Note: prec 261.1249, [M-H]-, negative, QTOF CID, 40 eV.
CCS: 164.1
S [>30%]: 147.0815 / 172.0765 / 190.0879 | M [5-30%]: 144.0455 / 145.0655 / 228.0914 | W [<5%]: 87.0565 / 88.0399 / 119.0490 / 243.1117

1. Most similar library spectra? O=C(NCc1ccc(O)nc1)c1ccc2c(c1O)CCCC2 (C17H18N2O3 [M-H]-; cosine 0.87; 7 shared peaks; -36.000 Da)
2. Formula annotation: C14H18N2O3
3. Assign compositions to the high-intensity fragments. 190.0879 C11H12NO2-, 172.0765 C11H10NO-, 147.0815 C10H11O-
4. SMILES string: C1CCCc2cc(O)c(C(=O)N(C)CC(N)=O)cc21
